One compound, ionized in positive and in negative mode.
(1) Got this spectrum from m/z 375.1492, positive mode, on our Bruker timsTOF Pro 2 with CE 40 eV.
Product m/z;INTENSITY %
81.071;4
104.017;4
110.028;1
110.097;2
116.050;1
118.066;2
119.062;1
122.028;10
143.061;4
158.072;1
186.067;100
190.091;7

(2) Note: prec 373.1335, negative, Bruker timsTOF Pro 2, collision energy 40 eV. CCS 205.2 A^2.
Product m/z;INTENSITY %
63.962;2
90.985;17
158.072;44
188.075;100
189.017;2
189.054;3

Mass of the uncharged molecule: 374.1419 from 375.1492 as [M+H]+, 374.1408 from 373.1335 as [M-H]-.
FORMULA: C18H22N4O3S
FRAGMENTS: from the [M+H]+ precursor, 190.091 C8H16NO2S+, 186.067 C10H8N3O+, 143.061 C9H7N2+, 122.028 C3H8NO2S+, 104.017 C3H6NOS+
SMILES: O=C(Nc1ccn(-c2ccccc2)n1)N1CCC2(CCC2)S(=O)(=O)CC1
NAME: 5,5-dioxo-N-(1-phenyl-1H-pyrazol-3-yl)-5lambda6-thia-8-azaspiro[3.6]decane-8-carboxamide
